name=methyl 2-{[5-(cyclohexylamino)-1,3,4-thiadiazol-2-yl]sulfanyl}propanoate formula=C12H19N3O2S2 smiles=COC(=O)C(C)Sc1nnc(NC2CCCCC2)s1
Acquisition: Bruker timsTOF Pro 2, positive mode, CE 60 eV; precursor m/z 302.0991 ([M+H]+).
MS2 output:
medium: 72.986	76.010	79.055	84.986	86.007	91.022	91.964	102.013	112.051	113.018	117.979	143.997	160.001. strong: 73.994	75.003	83.086	84.057	99.997	132.977	133.984.
Collision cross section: 172.0
